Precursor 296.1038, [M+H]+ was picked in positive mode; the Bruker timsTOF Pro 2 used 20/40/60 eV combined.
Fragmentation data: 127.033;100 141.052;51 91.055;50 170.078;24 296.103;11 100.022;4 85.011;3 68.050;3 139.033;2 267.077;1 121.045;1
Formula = C14H15F2N3S
Smiles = c1cccc(C(NCc2nnc(C3CC3)s2)C(F)F)c1
